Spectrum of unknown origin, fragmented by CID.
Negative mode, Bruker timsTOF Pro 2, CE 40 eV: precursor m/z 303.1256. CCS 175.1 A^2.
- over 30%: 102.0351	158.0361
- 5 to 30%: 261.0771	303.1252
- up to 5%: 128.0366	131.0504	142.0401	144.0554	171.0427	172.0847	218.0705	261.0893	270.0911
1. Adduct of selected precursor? [M-H]-
2. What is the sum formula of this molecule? C18H16N4O
3. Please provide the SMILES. CCCn1c(NC(=O)c2ccc(C#N)cc2)nc2ccccc21
